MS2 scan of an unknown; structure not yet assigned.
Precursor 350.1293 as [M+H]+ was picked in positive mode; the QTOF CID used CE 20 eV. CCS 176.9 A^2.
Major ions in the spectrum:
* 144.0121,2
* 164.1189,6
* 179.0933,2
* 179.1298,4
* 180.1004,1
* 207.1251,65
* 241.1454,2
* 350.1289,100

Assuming [M+H]+, subtracting the adduct gives 350.1293 - 1.0073 = 349.1220 Da for the neutral.
Formula: C15H19N5O3S, +3.3 ppm, RDBE 9 (one of 78 candidates at 10 ppm).
Proposed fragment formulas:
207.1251 C10H15N4O+, loss of C5H5NO2S
179.1298 C9H15N4+, loss of C6H5NO3S
164.1189 C9H14N3+, loss of C6H6N2O3S
Annotated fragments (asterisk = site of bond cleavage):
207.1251 *NC1CCCN(c2ccnn2CC)C1=O
Conclusion: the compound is CCn1nccc1N1CCCC(NS(=O)(=O)c2ccccn2)C1=O, formula C15H19N5O3S.
